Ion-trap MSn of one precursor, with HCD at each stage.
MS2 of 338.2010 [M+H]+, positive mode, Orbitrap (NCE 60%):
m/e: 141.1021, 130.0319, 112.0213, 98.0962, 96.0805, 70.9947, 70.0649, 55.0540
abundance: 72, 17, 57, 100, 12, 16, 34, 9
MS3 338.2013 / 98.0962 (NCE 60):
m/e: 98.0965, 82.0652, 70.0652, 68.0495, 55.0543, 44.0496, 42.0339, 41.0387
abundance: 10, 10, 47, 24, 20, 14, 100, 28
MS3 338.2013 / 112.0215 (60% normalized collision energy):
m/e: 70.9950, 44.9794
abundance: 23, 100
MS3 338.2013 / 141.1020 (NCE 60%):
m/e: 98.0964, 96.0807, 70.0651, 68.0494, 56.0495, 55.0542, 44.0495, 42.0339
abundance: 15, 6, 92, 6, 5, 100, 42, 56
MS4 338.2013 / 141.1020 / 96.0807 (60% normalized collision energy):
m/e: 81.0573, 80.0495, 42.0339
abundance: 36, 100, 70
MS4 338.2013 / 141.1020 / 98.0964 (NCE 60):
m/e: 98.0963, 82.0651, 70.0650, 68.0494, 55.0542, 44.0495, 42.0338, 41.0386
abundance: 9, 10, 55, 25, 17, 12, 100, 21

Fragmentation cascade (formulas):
C16H28N5OS+, minus C10H16N4OS gives C6H12N+
C16H28N5OS+, minus C11H22N4O gives C5H6NS+
C16H28N5OS+, minus C9H15N3S gives C7H13N2O+, minus CH3NO gives C6H10N+
C16H28N5OS+, minus C9H15N3S gives C7H13N2O+, minus CHNO gives C6H12N+
Q: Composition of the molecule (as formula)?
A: C16H27N5OS
Q: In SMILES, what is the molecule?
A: Cc1nc(CN2CCN(C(=O)NC3CCN(C)CC3)CC2)cs1
